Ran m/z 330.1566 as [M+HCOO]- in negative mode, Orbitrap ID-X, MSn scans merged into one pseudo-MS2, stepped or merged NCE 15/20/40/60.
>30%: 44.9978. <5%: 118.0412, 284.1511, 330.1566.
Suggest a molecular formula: C15H19N5O
SMILES: N#Cc1ccc(N2CCC(NC(=O)NC3CC3)CC2)nc1
